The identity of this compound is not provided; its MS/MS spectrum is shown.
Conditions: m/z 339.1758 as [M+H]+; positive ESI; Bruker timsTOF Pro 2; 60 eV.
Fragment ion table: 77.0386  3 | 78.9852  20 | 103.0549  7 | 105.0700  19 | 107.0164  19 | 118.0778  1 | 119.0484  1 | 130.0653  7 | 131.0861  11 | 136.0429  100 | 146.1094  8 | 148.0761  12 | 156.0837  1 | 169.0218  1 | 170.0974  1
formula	C17H26N2O3S
groups	urea; benzene ring
smiles	CC(C)(C)c1ccc(CCNC(=O)N2CCS(=O)(=O)CC2)cc1
